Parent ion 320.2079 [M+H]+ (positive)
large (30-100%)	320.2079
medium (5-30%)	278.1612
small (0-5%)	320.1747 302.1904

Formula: C16H25N5O2
Fragments: 278.1612 C13H20N5O2+
Rdbe: 7
Smiles: CCCn1c(N2CCCCCC2)nc2c1c(=O)n(C)c(=O)n2C
Instrument: Orbitrap ID-X
Collision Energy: NCE 20%
